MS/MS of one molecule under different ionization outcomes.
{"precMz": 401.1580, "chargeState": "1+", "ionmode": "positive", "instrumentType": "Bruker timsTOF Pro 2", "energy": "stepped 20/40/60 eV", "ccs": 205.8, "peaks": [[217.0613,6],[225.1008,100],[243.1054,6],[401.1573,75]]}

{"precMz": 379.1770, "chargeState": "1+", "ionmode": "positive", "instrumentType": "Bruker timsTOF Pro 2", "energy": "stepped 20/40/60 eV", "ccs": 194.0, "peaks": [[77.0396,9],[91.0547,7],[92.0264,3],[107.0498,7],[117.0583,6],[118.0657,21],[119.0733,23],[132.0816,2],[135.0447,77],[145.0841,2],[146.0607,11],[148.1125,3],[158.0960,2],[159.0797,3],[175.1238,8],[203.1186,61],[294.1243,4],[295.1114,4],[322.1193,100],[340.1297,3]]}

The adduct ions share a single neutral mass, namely 378.1688 from 401.1580 as [M+Na]+, 378.1697 from 379.1770 as [M+H]+.
Question: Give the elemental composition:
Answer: C21H22N4O3
Question: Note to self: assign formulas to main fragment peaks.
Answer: from the [M+Na]+ precursor, 225.1008 C12H14N2NaO+
Question: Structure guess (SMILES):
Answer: COc1ccc(-c2nc(CNc3cc(C(=O)NC4CC4)ccc3C)no2)cc1
